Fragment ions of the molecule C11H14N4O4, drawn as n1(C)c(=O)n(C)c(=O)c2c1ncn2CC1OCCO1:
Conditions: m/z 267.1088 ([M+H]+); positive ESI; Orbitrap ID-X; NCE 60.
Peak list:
42.034; 10,
43.018; 100,
69.044; 12,
70.028; 9,
87.044; 29,
96.055; 15,
124.050; 85,
181.072; 40
